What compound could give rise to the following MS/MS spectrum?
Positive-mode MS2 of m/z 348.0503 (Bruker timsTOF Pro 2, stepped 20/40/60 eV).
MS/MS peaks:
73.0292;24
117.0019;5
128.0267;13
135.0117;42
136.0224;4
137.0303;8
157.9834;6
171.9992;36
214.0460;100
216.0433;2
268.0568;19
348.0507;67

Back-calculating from [M+H]+, 348.0503 - 1.0073 yields a neutral mass of 347.0430 Da.
Formula: C14H18ClNO3S2, +3.9 ppm, RDBE 6 (one of 107 candidates at 10 ppm).
Fragments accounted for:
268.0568 C13H15ClNOS+, loss of CH4O2S
214.0460 C10H13ClNS+, loss of C4H6O3S
171.9992 C7H7ClNS+, loss of C7H12O3S
157.9834 C6H5ClNS+, loss of C8H14O3S
137.0303 C7H7NS+, loss of C7H12ClO3S
135.0117 C4H7O3S+, loss of C10H12ClNS
117.0019 C4H5O2S+, loss of C10H14ClNOS
Each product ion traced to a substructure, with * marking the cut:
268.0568 *CCC(=O)N1CCC(C)Sc2ccc(Cl)cc21
214.0460 *N1CCC(C)Sc2ccc(Cl)cc21
135.0117 *C(=O)CCS(C)(=O)=O
We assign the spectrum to 1-(7-chloro-2-methyl-2,3,4,5-tetrahydro-1,5-benzothiazepin-5-yl)-3-methanesulfonylpropan-1-one, formula C14H18ClNO3S2, SMILES C(CC(=O)N1CCC(C)Sc2ccc(Cl)cc21)S(C)(=O)=O.
